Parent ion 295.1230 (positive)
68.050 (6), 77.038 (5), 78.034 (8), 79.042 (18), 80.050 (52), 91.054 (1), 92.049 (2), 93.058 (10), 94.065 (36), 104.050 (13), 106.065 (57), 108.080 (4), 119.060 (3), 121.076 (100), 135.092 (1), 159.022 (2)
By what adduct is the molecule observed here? [M+H]+
Neutral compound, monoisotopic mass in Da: 294.1150
Molecular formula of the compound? C13H18N4O2S
Fragment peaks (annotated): 121.076 C7H9N2+; 106.065 C7H8N+; 104.050 C7H6N+; 94.065 C6H8N+; 93.058 C6H7N+; 80.050 C5H6N+; 79.042 C5H5N+; 78.034 C5H4N+
Putative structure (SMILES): CCn1cc(S(=O)(=O)N(C)C(C)c2cccnc2)cn1
Instrument: Bruker timsTOF Pro 2
CE: 60 eV
CCS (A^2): 170.5
